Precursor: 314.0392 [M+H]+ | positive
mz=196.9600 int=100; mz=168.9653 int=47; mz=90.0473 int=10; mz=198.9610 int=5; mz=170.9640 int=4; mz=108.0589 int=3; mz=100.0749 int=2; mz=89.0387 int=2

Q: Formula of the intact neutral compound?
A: C13H16BrNO3
Q: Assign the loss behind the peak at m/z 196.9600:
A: C5H11NO2
Q: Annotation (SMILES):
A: c1cc(C)cc(C(=O)N2CC(O)CC2CO)c1Br
Q: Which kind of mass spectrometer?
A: Bruker timsTOF Pro 2
Q: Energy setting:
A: 40 eV
Q: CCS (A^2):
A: 158.7
